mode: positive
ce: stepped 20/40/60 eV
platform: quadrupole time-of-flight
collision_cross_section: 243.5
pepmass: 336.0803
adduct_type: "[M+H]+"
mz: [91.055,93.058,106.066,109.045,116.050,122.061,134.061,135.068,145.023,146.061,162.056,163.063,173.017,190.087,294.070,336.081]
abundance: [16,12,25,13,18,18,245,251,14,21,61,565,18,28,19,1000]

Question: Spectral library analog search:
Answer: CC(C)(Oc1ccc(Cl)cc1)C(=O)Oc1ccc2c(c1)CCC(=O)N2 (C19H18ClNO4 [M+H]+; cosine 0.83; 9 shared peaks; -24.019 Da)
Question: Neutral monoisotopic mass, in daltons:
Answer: 335.0724
Question: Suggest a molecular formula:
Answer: C17H15ClFNO3
Question: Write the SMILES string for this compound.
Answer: O(CCOc1ccc2c(c1)NC(=O)CC2)c1ccc(F)cc1Cl
